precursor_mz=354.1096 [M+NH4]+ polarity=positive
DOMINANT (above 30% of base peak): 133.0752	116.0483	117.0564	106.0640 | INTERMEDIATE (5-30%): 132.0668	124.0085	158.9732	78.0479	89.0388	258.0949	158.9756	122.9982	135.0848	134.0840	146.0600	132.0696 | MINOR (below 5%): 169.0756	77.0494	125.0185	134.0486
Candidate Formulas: C9H21ClN2O7S (-0.1 ppm), C13H15F3N2O3S (+0.7 ppm), C9H22Cl2N4O3S (-9.5 ppm); 105 CHNOPSFCl formulas within 10 ppm
Formula: C13H15F3N2O3S
Fragments: 133.0752 C8H9N2+, 116.0483 C8H6N+, 106.0640 C7H8N+
Smiles: CS(=O)(=O)N1CCc2c(NC(=O)CCC(F)(F)F)cccc21
Instrument: Bruker timsTOF Pro 2
Collision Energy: 60 eV
Ccs: 170.3
